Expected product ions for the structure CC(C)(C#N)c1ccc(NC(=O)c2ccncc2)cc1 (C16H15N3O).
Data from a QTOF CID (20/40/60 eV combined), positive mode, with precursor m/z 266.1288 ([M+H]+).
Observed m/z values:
77.0387   2%, 78.0342   18%, 79.0419   78%, 95.0494   3%, 96.0445   7%, 106.0291   21%, 107.0367   3%, 107.0492   22%, 128.0493   7%, 135.0808   28%, 145.0762   16%, 239.1187   99%, 266.1296   100%
